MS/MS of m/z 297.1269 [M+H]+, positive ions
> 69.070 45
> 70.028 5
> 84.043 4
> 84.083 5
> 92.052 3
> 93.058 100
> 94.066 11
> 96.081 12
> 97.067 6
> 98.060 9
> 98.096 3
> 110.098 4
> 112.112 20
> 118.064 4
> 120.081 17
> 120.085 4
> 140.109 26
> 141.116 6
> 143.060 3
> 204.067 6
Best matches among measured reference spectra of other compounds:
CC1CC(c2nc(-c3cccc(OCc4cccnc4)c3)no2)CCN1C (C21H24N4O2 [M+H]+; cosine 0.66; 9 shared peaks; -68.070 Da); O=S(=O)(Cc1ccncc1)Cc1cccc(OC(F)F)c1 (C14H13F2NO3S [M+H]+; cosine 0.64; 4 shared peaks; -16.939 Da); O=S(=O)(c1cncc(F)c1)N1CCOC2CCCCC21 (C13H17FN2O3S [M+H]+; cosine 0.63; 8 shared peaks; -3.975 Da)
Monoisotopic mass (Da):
296.1195
Formula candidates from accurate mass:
C12H14F2N6O (-0.3 ppm), C14H20N2O3S (+0.5 ppm), C12H22FO5P (+2.5 ppm); 35 CHNOPSFCl formulas within 10 ppm
What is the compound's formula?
C14H20N2O3S
Which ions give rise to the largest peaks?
140.109 C8H14NO+, 93.058 C6H7N+, 69.070 C5H9+
Moieties:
amide, aniline nitrogen, sulfonamide, benzene ring
SMILES:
CC(C(=O)NCCS(=O)(=O)Nc1ccccc1)C1CC1
Which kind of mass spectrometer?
Bruker timsTOF Pro 2
Which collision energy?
40 eV
CCS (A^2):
167.9
